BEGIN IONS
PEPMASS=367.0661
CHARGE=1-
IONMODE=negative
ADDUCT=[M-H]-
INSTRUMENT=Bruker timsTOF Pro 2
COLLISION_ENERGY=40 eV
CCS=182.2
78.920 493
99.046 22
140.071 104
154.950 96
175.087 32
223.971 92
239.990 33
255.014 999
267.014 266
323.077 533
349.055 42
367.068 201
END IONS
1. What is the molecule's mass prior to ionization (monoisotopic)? 368.0736
2. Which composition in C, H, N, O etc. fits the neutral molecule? C16H21BrN2O3
3. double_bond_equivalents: 7
4. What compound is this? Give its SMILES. CC(NC(=O)CN1CCCC(C(=O)O)C1)c1ccc(Br)cc1
5. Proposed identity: 1-({[1-(4-bromophenyl)ethyl]carbamoyl}methyl)piperidine-3-carboxylic acid
